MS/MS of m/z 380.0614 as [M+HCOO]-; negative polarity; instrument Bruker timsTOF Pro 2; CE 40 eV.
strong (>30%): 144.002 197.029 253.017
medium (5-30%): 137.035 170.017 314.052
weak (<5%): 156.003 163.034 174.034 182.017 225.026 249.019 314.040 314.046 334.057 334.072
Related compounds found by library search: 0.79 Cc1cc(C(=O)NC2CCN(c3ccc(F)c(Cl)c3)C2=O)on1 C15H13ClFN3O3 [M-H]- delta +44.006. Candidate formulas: C10H22ClNO5S2 (+1.2 ppm), C13H13ClF3N3O2 (-4.9 ppm), C9H19Cl2N3O6 (-5.7 ppm), C20H6FN5 (+7.4 ppm), C8H15F2N3O7S (+9.9 ppm); 87 CHNOPSFCl formulas within 10 ppm. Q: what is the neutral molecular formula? C13H13ClF3N3O2. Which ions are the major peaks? 197.029 C9H7ClFN2-, 144.002 C6H4ClFN-, 137.035 C6H5N2O2-. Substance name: 1-[1-(4-chloro-3-fluorophenyl)-2-oxopyrrolidin-3-yl]-3-(2,2-difluoroethyl)urea. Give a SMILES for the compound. O=C(NCC(F)F)NC1CCN(c2ccc(Cl)c(F)c2)C1=O.
